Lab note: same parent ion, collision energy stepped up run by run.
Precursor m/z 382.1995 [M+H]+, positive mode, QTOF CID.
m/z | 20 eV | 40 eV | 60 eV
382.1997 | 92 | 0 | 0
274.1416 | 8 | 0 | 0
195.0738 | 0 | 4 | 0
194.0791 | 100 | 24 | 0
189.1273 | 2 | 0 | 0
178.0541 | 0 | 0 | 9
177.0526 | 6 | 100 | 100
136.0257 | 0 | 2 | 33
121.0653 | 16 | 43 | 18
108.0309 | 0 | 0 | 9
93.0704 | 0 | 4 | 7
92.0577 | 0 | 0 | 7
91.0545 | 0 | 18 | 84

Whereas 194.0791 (C6H8N7O+) is the most intense fragment under gentle conditions, 177.0526 (C6H5N6O+) prevails under harsh ones.
Question: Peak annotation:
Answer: 194.0791 C6H8N7O+, 177.0526 C6H5N6O+, 121.0653 C8H9O+, 91.0545 C7H7+
Question: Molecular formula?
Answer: C19H23N7O2
Question: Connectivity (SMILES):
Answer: COc1ccccc1C1(CNC(=O)c2nc(C)n(-c3nnc[nH]3)n2)CCCC1
